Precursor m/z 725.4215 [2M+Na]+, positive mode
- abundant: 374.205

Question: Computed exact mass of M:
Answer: 351.2158
Question: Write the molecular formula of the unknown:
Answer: C18H29N3O4
Question: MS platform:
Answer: Bruker timsTOF Pro 2
Question: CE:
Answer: 40 eV
Question: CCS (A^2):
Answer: 268.2
